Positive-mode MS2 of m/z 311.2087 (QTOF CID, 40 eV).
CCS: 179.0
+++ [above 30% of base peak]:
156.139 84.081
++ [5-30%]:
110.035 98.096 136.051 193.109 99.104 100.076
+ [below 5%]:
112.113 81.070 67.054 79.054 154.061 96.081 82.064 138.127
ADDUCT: [M+H]+
NEUTRAL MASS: 310.2005
CANDIDATE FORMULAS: C13H31N2O4P (-2.3 ppm), C14H31ClN2O3 (-2.9 ppm), C15H26N4O3 (+3.0 ppm), C10H27ClN8O (+5.8 ppm); 14 CHNOPSFCl formulas within 10 ppm
FORMULA: C15H26N4O3
FRAGMENTS: 156.139 C9H18NO+; 136.051 C6H6N3O+; 110.035 C4H4N3O+; 98.096 C6H12N+; 84.081 C5H10N+
GROUPS: ester, tertiary amine, morpholine, pyrazole
SMILES: CCOC(=O)c1cnn(CCN2CC(C)OC(C)(C)C2)c1N
